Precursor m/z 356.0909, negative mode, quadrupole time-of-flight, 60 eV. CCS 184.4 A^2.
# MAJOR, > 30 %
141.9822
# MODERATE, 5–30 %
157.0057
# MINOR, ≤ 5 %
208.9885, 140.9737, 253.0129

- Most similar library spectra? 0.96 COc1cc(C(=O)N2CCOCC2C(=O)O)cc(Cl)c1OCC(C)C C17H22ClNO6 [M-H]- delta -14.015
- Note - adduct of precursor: [M-H]-
- Exact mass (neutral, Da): 357.0979
- What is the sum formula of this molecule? C16H20ClNO6
- Proposed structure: CCCOc1c(Cl)cc(C(=O)N2CCOCC2C(=O)O)cc1OC
